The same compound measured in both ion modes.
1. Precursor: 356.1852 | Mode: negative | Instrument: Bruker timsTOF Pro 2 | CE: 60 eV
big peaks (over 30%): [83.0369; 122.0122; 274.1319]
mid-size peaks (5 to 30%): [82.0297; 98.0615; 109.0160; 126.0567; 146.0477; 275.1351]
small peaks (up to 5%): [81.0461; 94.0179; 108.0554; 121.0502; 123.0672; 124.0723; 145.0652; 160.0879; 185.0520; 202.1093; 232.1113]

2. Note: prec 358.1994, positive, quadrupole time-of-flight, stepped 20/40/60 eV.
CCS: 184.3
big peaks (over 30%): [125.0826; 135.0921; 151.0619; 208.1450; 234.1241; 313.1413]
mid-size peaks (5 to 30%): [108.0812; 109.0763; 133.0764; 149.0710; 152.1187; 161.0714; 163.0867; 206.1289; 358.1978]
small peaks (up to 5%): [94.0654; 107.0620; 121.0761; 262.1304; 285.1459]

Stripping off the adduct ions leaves 357.1925 from 356.1852 as [M-H]-, 357.1921 from 358.1994 as [M+H]+.
FORMULA	C17H23N7O2
FRAGMENTS	from the [M+H]+ precursor, 313.1413 C15H17N6O2+; 234.1241 C12H16N3O2+; 208.1450 C11H18N3O+; 151.0619 C6H7N4O+; 135.0921 C8H11N2+
SMILES	n1cn(C2CC2)c(NC(=O)C2CC(=O)N(CC)C2c2cnn(C)c2C)n1
